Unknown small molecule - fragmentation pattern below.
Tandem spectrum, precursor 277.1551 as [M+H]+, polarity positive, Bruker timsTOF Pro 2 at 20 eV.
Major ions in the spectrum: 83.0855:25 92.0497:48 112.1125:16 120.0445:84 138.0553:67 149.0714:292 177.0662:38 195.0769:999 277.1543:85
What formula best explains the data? C15H20N2O3. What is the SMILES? Cc1cccc(C(=O)N(CC(=O)O)C2CCCCC2)n1.
